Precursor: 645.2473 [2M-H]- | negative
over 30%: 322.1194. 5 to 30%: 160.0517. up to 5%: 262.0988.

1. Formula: C18H17N3O3
2. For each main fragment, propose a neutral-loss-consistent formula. 322.1194 C18H16N3O3-; 262.0988 C16H12N3O-; 160.0517 C8H6N3O-
3. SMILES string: Cc1ccccc1C(CC(=O)O)NC(=O)c1ccc2[nH]ncc2c1
4. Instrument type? Bruker timsTOF Pro 2
5. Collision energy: 40 eV
6. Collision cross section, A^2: 246.9
